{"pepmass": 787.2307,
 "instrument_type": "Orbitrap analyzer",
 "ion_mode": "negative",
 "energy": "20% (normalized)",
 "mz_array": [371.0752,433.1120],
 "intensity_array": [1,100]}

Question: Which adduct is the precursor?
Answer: [M+HCOO]-
Question: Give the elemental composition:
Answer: C33H42O19
Question: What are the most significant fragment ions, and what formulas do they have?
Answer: 433.1120 C21H21O10-
Question: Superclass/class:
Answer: Phenylpropanoids and polyketides > Flavonoids > Flavonoid glycosides
Question: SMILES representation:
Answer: OC1C(O)C(COC2OC(C)C(O)C(O)C2O)OC(Oc2c(-c3ccc(OCCO)c(OCCO)c3)oc3cc(OCCO)cc(O)c3c2=O)C1O
Question: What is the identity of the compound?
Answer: Troxerutin
